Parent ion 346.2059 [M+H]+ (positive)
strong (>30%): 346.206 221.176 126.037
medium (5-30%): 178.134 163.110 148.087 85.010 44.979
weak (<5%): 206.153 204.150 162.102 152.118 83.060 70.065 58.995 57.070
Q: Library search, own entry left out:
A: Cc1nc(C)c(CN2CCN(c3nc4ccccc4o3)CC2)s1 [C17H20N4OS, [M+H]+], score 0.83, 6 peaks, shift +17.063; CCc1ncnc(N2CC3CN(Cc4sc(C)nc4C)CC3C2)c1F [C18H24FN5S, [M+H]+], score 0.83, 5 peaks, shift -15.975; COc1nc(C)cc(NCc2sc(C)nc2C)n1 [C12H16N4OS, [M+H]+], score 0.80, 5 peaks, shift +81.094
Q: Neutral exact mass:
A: 345.1987
Q: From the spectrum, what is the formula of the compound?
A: C18H27N5S
Q: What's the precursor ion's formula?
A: C18H28N5S+
Q: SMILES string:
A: Cc1nc(C)c(CN2CCN(c3ccc(C(C)(C)C)nn3)CC2)s1
Q: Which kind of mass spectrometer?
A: Orbitrap ID-X, MSn scans merged into one pseudo-MS2
Q: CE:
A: stepped or merged NCE 15/20/30/40/60
